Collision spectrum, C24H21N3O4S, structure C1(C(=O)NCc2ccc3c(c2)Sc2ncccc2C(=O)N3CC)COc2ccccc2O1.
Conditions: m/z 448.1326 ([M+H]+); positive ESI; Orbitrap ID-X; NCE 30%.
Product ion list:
107.0488 7
135.0438 9
198.0369 9
237.1018 3
257.0740 100
269.0739 66
448.1313 9
